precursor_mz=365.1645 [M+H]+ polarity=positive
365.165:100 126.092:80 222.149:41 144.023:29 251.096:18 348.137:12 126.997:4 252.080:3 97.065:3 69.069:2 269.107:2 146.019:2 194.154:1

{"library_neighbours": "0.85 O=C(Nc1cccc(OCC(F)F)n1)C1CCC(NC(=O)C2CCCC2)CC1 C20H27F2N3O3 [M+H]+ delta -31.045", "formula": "C17H24N4O3S", "fragments": "222.149 C13H20NO2+, 144.023 C4H6N3OS+, 126.092 C7H12NO+", "smiles": "NC(=O)c1cnc(NC(=O)C2CCC(NC(=O)C3CCCC3)CC2)s1", "instrument": "Bruker timsTOF Pro 2", "collision_energy": "20 eV", "ccs": "188.8"}
